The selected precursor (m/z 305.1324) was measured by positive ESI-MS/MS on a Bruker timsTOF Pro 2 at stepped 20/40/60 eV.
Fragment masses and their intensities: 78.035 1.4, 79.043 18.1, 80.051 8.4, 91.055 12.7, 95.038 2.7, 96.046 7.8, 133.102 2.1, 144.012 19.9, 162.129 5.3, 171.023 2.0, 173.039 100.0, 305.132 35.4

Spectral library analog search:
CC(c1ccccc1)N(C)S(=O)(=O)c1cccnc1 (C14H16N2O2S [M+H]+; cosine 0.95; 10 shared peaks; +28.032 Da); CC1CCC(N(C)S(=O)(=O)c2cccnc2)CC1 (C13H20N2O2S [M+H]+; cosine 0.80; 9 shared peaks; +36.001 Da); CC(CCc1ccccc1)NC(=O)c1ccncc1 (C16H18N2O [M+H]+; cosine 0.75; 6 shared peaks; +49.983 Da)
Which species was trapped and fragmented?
[M+H]+
What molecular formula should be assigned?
C16H20N2O2S
Which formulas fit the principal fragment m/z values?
162.129 C11H16N+, 144.012 C5H6NO2S+, 91.055 C7H7+, 80.051 C5H6N+, 79.043 C5H5N+
Report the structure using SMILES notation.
CC(C)C(c1ccccc1)N(C)S(=O)(=O)c1cccnc1
Name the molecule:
N-methyl-N-(2-methyl-1-phenylpropyl)pyridine-3-sulfonamide
